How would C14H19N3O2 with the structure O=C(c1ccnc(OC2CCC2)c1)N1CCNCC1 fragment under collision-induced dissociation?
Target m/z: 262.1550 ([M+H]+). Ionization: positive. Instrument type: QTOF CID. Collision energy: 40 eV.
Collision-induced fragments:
[85.0769, 5] (C4H9N2+),[94.0297, 39] (C5H4NO+),[96.0450, 7] (C5H6NO+),[122.0245, 100] (C6H4NO2+),[165.0666, 36] (C8H9N2O2+),[176.0713, 8] (C10H10NO2+),[191.0825, 6] (C10H11N2O2+),[208.1086, 18] (C10H14N3O2+)
CCS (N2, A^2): 167.5
